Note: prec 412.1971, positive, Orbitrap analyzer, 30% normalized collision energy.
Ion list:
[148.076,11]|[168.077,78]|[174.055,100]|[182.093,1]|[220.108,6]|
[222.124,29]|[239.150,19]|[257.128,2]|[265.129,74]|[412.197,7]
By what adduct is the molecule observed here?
[M+H]+
Neutral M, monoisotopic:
411.1907
Calculated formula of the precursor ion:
C21H26N5O4+
Can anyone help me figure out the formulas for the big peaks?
265.129 C12H17N4O3+; 174.055 C10H8NO2+; 168.077 C7H10N3O2+
What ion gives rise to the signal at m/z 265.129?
C12H17N4O3+
Which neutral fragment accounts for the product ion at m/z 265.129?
C9H9NO
Molecular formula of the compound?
C21H25N5O4
How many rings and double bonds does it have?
12
Can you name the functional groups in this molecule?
amide, methoxy, benzene ring, indole, piperidine, pyrimidine
Can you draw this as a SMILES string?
COc1ccc2cc(C(=O)NC3CCN(c4cn(C)c(=O)n(C)c4=O)CC3)[nH]c2c1
